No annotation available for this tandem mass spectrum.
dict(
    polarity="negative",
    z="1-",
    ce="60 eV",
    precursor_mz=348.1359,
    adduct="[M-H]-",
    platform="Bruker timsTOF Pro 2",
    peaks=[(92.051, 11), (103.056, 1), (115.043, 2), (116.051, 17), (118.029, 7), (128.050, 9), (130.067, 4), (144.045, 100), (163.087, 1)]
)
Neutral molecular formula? C20H19N3O3. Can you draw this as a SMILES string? CCNC(=O)c1cccc(NC(=O)Cn2c(=O)ccc3ccccc32)c1.
